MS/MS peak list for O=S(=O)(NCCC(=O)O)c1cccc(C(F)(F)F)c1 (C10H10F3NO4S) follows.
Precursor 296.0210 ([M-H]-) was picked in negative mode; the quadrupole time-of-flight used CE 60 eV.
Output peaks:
77.965	100	NO2S-
78.973	51	HNO2S-
79.981	80	H2NO2S-
100.019	85
120.025	395
140.032	54
160.038	999
161.021	112
Ion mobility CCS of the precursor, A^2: 220.4
